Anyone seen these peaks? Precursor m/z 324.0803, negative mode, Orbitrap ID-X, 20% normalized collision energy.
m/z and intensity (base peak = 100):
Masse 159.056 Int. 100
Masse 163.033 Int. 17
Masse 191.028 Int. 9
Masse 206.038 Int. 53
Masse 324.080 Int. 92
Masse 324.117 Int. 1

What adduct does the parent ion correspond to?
[M-H]-
Candidate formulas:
C17H15N3O2S (-2.8 ppm), C11H20ClN3O4S (+3.9 ppm), C10H20F4NO2PS (-3.9 ppm), C15H14F3N3S (+4.7 ppm); 36 CHNOPSFCl formulas within 5 ppm
Anyone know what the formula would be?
C17H15N3O2S
Give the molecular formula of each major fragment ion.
206.038 C9H8N3OS-; 191.028 C9H7N2OS-; 163.033 C8H7N2S-
Deduced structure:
CSc1ccccc1-c1nnc(NC(=O)Cc2ccccc2)o1
